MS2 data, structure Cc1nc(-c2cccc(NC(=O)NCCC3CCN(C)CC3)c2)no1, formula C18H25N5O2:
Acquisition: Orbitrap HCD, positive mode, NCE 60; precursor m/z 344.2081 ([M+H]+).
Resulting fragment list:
abundant	126.1274
less abundant	176.0819, 169.1335, 134.0710, 98.0961, 70.0648, 58.0649, 44.0493
low abundance	174.0661, 112.1118, 67.0539, 55.0540
